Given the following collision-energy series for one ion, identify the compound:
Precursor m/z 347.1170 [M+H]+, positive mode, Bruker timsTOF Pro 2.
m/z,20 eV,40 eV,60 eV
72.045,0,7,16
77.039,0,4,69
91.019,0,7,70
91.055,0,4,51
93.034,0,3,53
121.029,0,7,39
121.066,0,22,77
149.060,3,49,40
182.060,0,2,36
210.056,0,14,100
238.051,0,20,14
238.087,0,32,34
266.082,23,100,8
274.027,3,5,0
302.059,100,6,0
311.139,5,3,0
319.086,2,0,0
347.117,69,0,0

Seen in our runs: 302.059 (C16H13ClNO3+) tops the low-energy scan, 210.056 (C13H8NO2+) tops the high-energy scan.
Determine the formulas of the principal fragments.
302.059 C16H13ClNO3+; 266.082 C16H12NO3+; 238.087 C15H12NO2+; 238.051 C14H8NO3+; 210.056 C13H8NO2+; 149.060 C9H9O2+; 121.066 C8H9O+; 121.029 C7H5O2+
Formula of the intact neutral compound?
C18H19ClN2O3
Name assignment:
4-chloro-3-(3-ethoxybenzamido)-N,N-dimethylbenzamide
Translate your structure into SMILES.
CCOc1cccc(C(=O)Nc2cc(C(=O)N(C)C)ccc2Cl)c1
